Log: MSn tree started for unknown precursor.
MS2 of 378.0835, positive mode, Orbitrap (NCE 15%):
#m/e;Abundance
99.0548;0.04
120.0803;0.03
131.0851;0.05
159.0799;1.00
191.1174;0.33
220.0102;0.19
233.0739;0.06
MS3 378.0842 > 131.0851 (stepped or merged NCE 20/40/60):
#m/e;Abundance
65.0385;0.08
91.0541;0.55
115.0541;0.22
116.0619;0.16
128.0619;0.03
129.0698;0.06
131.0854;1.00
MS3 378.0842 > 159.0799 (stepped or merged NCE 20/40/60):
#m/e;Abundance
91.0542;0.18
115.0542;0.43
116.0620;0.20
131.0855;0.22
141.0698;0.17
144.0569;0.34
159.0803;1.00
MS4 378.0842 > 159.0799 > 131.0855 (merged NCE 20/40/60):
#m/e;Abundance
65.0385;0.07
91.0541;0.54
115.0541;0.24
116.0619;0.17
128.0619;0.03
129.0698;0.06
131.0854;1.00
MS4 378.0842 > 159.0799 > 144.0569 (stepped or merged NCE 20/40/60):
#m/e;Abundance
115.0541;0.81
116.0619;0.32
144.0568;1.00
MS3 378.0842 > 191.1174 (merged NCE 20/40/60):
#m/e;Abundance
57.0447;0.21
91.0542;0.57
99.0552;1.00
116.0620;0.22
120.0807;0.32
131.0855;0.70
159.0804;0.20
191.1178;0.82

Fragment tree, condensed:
C18H18ClFN3OS+ -(C8H7ClFN3OS)-> C10H11+
C18H18ClFN3OS+ -(C7H7ClFN3S)-> C11H11O+ -(CO)-> C10H11+
C18H18ClFN3OS+ -(C7H7ClFN3S)-> C11H11O+ -(CH3)-> C10H8O+
C18H18ClFN3OS+ -(C7H3ClFNS)-> C11H15N2O+
Adduct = [M+H]+
Formula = C18H17ClFN3OS
Class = Halobenzenes
Smiles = C1(c2ccc(C)cc2)CC1C(=O)NNC(=S)Nc1ccc(F)c(Cl)c1
Name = N-(3-chloro-4-fluorophenyl)-2-{[2-(4-methylphenyl)cyclopropyl]carbonyl}hydrazinecarbothioamide
